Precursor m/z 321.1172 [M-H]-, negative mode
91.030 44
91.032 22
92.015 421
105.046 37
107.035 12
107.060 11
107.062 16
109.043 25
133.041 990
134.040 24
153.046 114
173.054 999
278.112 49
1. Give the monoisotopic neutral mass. 322.1241
2. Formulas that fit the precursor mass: C15H16F2N4O2 (+1.1 ppm), C10H16F6N4O (+5.1 ppm), C8H13F3N10O (+5.9 ppm), C13H22O9 (-5.9 ppm); 52 CHNOPSFCl formulas within 10 ppm
3. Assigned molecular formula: C15H16F2N4O2
4. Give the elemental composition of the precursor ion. C15H15F2N4O2-
5. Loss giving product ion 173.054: C8H8N2O
6. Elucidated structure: Cc1cccc(CNC(=O)Nc2cccc(OCC(F)F)n2)n1
7. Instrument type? Bruker timsTOF Pro 2
8. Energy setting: 20/40/60 eV combined
9. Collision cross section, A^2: 180.2
